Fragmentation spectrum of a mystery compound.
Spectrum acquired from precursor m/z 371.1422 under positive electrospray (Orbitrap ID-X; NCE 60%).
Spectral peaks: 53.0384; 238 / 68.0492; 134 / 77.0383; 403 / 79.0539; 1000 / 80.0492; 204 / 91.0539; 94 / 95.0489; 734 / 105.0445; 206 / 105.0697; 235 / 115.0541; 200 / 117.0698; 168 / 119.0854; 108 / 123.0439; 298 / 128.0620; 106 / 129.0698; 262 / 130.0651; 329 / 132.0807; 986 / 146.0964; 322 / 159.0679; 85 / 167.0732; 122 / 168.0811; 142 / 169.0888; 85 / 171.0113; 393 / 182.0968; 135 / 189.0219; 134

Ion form [M+H]+; neutral M computed as 371.1422 - 1.0073 = 370.1349.
53 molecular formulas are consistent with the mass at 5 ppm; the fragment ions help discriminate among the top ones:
C20H22N2O3S -0.5 ppm, 98%
C18H16F2N6O -1.2 ppm, 94%
C17H23FN2O4S -3.6 ppm, 100%
Parsimony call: C20H22N2O3S (-0.5 ppm, RDBE 11) beats C17H23FN2O4S, which covers the fragments equally but needs more heteroatom kinds.
Diagnostic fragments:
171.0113 C7H7O3S+, loss of C13H16N2
132.0807 C9H10N+, loss of C11H13NO3S
95.0489 C6H7O+, loss of C14H16N2O2S
79.0539 C6H7+, loss of C14H16N2O3S
77.0383 C6H5+, loss of C14H18N2O3S; phenyl
Fragment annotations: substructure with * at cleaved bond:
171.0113 *S(=O)(=O)c1ccccc1OC
132.0807 *N1CCc2ccccc2C1
95.0489 *Oc1ccccc1*
Formula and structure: C20H22N2O3S; c12ccccc1CN(CC#CCNS(=O)(=O)c1ccccc1OC)CC2
